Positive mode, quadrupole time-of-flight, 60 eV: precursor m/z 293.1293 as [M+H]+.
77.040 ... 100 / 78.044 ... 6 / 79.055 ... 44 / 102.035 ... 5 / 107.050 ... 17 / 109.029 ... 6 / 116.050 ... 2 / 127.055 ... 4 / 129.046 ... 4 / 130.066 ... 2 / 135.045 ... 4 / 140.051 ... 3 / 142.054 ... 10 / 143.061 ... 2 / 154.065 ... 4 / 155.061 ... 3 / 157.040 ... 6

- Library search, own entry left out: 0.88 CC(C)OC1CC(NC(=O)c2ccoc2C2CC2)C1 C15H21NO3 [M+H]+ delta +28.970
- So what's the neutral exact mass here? 292.1212
- Possible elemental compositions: C11H16N8S (+0.5 ppm), C10H18ClFN6O (+1.9 ppm), C18H16N2O2 (+2.9 ppm), C9H19F3N2O5 (-8.8 ppm), C13H14F2N6 (-9.5 ppm); 30 CHNOPSFCl formulas within 10 ppm
- Assigned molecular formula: C18H16N2O2
- Determine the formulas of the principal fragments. 157.040 C9H5N2O+, 142.054 C9H6N2+, 129.046 C8H5N2+, 109.029 C6H5O2+, 107.050 C7H7O+, 102.035 C7H4N+, 79.055 C6H7+, 77.040 C6H5+
- RDBE: 12
- Molecular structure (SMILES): c1cc(C#N)c2c(c1)N(C(=O)c1ccoc1C1CC1)CCC2
- Annotated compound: 1-(2-cyclopropylfuran-3-carbonyl)-1,2,3,4-tetrahydroquinoline-5-carbonitrile
